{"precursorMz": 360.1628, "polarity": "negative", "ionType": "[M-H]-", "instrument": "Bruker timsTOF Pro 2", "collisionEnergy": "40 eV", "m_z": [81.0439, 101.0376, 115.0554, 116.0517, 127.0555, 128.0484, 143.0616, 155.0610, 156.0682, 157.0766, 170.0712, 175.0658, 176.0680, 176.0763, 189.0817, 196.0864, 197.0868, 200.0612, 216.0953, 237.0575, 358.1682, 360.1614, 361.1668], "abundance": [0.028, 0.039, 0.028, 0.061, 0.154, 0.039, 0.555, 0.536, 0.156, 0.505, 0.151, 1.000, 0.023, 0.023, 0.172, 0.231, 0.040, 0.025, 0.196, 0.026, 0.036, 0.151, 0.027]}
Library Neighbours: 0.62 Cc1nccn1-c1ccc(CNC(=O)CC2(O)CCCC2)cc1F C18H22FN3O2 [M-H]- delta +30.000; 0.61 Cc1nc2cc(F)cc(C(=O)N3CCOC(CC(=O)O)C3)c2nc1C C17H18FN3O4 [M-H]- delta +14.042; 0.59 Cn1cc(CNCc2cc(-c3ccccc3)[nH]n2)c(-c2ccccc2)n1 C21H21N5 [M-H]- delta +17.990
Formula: C21H20FN5
Smiles: Cc1nccn1-c1ccc(CNCc2c[nH]nc2-c2ccccc2)cc1F
